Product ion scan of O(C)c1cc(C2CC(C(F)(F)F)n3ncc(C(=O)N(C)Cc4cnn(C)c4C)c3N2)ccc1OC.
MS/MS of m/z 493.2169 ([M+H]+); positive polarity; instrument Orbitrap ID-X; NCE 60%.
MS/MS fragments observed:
m/z & I(rel) & annotation \\
56.0494 & 4 & C3H6N+ \\
109.0758 & 100 & C6H9N2+ \\
214.0601 & 10 &  \\
245.0785 & 42 & C12H12F3O2+ \\
